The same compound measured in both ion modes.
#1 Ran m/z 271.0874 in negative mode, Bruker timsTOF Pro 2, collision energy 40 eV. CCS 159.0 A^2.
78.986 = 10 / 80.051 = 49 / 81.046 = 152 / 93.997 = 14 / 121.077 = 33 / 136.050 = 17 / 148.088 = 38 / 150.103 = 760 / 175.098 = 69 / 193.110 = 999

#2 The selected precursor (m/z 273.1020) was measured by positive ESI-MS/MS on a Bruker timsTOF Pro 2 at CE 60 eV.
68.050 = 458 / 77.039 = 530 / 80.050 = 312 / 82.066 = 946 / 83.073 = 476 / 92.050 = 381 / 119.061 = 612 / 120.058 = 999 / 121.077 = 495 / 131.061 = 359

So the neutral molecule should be 272.0947 from 271.0874 as [M-H]-; 272.0947 from 273.1020 as [M+H]+.
Formula	C10H16N4O3S
Fragments	from the [M-H]- precursor, 193.110 C9H13N4O-; 175.098 C9H11N4-; 150.103 C8H12N3-; 81.046 C4H5N2-; 80.051 C5H6N-
Smiles	CS(=O)(=O)N1CCCC(c2cc(C(N)=O)[nH]n2)C1
Name	3-(1-methanesulfonylpiperidin-3-yl)-1H-pyrazole-5-carboxamide
